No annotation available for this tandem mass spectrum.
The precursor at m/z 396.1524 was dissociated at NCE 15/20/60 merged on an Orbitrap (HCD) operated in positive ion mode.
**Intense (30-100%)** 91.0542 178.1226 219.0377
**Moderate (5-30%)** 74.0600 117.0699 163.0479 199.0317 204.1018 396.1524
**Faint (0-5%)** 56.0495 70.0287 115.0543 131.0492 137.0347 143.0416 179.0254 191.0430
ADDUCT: [M+H]+
FORMULA: C19H20F3N3O3
SMILES: O=C(Nc1cccn(CC(F)(F)F)c1=O)N1CCOC(Cc2ccccc2)C1
